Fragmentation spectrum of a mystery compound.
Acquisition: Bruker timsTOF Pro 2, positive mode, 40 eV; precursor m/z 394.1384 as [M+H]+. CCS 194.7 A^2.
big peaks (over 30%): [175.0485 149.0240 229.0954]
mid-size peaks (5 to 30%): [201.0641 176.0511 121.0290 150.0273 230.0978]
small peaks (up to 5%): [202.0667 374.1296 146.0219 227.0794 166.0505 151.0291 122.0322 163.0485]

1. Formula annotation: C19H18F3N3O3
2. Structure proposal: C(F)(F)(F)c1ccc(N2CCC(NC(=O)c3ccc(C(=O)O)cc3)CC2)nc1
